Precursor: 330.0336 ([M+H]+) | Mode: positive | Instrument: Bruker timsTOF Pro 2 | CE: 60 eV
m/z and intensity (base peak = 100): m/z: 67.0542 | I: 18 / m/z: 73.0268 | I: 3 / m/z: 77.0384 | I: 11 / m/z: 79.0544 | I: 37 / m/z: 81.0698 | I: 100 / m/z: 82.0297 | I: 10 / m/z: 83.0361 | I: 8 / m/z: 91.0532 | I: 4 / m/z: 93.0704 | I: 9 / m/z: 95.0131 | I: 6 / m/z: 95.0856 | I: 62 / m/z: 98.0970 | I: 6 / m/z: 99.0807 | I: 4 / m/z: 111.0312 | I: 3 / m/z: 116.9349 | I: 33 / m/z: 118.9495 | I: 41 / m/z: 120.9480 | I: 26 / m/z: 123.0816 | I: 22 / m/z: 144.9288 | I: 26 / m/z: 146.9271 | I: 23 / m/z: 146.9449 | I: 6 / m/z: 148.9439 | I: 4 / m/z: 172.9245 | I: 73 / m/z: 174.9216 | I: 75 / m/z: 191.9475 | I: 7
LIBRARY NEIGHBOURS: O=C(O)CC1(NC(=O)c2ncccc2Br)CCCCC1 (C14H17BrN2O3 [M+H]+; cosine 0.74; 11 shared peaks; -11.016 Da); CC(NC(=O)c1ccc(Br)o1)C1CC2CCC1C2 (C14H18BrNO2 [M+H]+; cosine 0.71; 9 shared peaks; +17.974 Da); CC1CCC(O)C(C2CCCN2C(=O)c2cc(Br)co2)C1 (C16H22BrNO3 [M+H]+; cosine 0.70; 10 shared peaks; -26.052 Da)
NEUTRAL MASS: 329.0263
FORMULA: C13H16BrNO4
RDBE: 6
SMILES: O=C(O)CC1(NC(=O)c2coc(Br)c2)CCCCC1
